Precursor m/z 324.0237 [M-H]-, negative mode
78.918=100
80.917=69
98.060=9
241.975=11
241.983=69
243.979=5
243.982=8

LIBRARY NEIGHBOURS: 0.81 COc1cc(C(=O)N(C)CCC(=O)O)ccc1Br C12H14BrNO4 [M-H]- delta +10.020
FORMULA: C14H16BrNO3
FRAGMENTS: 241.983 C9H9BrNO2-, 98.060 C5H8NO-, 78.918 Br-
DIAGNOSTIC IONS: 78.918 = bromide
GROUPS: carboxylic acid; amide; benzene ring; aryl bromide
SMILES: C=CCCC(=O)NC(CC(=O)O)c1ccc(Br)cc1
INSTRUMENT: Bruker timsTOF Pro 2
COLLISION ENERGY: 40 eV
CCS: 172.2
